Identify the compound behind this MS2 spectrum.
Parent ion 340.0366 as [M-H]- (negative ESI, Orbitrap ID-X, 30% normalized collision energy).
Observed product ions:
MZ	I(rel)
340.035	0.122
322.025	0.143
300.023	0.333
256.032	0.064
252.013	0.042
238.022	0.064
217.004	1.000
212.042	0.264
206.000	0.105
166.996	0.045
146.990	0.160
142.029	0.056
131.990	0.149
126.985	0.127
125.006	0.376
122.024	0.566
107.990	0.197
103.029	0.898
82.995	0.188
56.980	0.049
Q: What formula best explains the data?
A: C14H10F3N3O2S
Q: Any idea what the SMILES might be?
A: n1cccc(C(=O)NN=C(CC(=O)c2cccs2)C(F)(F)F)c1
